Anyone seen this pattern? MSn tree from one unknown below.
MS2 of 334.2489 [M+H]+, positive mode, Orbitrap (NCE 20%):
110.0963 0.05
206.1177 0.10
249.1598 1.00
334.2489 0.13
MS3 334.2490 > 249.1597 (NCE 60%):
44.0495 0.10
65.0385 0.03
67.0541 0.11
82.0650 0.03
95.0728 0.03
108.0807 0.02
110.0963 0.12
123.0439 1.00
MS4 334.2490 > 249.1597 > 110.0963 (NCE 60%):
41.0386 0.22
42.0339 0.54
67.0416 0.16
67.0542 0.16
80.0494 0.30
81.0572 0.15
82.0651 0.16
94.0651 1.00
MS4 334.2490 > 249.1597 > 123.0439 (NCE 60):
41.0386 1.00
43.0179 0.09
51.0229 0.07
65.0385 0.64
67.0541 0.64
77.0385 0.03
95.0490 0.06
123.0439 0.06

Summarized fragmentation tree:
C19H32N3O2+ -(C5H11N)-> C14H21N2O2+ -(C7H9NO2)-> C7H12N+
C19H32N3O2+ -(C5H11N)-> C14H21N2O2+ -(C7H14N2)-> C7H7O2+
Give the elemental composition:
C19H31N3O2
Assigned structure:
Cc1cc(C)c(C(=O)NCC2(N3CCCCC3)CCN(C)CC2)o1
